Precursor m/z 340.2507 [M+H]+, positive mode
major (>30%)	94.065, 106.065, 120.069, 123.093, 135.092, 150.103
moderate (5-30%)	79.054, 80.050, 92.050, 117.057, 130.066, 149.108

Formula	C20H29N5
Smiles	CN(Cc1ccnc(N(C)C)c1)CC1CCN(C)C1c1cccnc1
Instrument	Bruker timsTOF Pro 2
Collision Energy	60 eV
Ccs	179.6
